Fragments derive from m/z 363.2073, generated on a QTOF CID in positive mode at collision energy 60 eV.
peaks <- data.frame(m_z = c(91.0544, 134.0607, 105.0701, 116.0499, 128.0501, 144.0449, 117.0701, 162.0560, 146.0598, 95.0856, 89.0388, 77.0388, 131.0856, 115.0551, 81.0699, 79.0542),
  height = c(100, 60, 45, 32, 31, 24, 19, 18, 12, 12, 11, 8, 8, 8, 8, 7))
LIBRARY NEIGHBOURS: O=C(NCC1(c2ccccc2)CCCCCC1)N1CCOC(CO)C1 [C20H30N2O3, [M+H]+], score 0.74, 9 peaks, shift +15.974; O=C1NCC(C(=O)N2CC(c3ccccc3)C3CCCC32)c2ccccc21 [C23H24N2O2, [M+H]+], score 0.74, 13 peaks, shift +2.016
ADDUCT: [M+H]+
CANDIDATE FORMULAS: C16H26N8S (-0.2 ppm), C18H29F3N2S (-0.9 ppm), C23H26N2O2 (+1.6 ppm); 43 CHNOPSFCl formulas within 10 ppm
FORMULA: C23H26N2O2
DIAGNOSTIC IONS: 91.0544 = benzyl/tropylium, 77.0388 = phenyl
GROUPS: amide; lactam; benzene ring
SMILES: CC1(c2ccccc2)CCC(NC(=O)C2CNC(=O)c3ccccc32)CC1
